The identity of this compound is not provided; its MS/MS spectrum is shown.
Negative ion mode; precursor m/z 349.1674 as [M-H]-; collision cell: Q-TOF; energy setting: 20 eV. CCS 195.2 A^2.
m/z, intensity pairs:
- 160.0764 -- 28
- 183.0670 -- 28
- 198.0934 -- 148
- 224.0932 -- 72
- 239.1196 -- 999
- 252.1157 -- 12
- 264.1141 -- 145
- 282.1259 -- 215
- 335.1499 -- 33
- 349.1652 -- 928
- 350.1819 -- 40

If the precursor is [M-H]-, then M = 349.1674 + 1.0073 = 350.1747 Da.
Accurate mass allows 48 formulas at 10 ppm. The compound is C20H22N4O2 (+1.1 ppm, 12 rings plus double bonds).
Here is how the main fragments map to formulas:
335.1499 C19H19N4O2-, loss of CH2
264.1141 C16H14N3O-, loss of C4H7NO
239.1196 C15H15N2O-, loss of C5H6N2O
224.0932 C14H12N2O-, loss of C6H9N2O
198.0934 C13H12NO-, loss of C7H9N3O
Each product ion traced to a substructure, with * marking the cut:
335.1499 *Oc1ccc2[nH]cc(C3=CCN(Cc4nc(C5CC5)no4)CC3)c2c1
239.1196 *CN1CC=C(c2c[nH]c3ccc(OC)cc23)CC1
224.0932 *CN1CC=C(c2c[nH]c3ccc(O*)cc23)CC1
The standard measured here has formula C20H22N4O2 and structure COc1ccc2[nH]cc(C3=CCN(Cc4nc(C5CC5)no4)CC3)c2c1.
